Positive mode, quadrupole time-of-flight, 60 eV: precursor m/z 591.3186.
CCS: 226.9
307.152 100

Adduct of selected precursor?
[2M+Na]+
From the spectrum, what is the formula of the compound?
C16H20N4O
What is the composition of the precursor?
C32H40N8NaO2+
